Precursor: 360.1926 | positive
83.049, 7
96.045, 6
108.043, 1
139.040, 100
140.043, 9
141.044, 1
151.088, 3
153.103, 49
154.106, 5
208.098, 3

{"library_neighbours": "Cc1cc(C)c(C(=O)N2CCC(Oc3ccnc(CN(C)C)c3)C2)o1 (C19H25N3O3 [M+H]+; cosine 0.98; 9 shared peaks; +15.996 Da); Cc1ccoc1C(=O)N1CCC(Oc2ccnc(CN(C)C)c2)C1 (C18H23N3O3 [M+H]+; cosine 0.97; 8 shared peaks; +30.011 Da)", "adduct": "[M+H]+", "formula": "C19H25N3O4", "fragments": "153.103 C8H13N2O+, 139.040 C7H7O3+, 83.049 C5H7O+", "smiles": "Cc1cc(CO)oc1C(=O)N1CCC(Oc2ccnc(CN(C)C)c2)C1", "instrument": "Bruker timsTOF Pro 2", "collision_energy": "40 eV", "ccs": "176.5"}
